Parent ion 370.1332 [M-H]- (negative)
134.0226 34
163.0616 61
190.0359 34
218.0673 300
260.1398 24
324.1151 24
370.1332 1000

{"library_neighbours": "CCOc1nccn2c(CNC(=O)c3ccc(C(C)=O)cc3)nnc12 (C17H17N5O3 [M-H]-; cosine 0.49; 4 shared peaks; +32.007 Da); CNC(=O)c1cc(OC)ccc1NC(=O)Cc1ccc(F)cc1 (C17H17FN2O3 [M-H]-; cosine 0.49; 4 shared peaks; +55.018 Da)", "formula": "C18H21N5O2S", "smiles": "CCOc1nccn2c(CNC(=O)C3(c4cccs4)CCCC3)nnc12", "instrument": "Orbitrap ID-X", "collision_energy": "NCE 20"}
